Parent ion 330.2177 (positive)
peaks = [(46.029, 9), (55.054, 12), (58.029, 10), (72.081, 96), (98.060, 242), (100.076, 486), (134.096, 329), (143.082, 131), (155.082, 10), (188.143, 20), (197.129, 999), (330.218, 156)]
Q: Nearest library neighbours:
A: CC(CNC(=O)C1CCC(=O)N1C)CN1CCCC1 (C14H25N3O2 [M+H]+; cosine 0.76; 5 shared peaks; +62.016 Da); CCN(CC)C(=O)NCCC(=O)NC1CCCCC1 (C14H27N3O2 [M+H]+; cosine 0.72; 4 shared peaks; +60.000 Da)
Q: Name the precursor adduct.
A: [M+H]+
Q: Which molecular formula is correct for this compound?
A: C19H27N3O2
Q: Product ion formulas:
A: 197.129 C10H17N2O2+; 143.082 C6H11N2O2+; 134.096 C9H12N+; 100.076 C5H10NO+; 98.060 C5H8NO+; 72.081 C4H10N+
Q: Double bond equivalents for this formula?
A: 8
Q: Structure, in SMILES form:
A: CCC(CNC(=O)C1CCCC(=O)N1)N1CCc2ccccc2C1
Q: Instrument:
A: Orbitrap ID-X
Q: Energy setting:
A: NCE 30%
